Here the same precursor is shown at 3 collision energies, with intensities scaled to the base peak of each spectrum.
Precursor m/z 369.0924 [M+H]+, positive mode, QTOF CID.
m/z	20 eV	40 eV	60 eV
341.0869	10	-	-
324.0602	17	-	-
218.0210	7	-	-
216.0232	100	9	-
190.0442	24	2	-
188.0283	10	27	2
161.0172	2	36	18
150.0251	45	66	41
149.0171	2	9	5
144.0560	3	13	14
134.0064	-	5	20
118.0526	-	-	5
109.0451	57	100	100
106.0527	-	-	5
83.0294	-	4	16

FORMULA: C17H13FN6OS
SMILES: O=C(CSc1nc2ccccc2c2nnnn12)NCc1ccccc1F
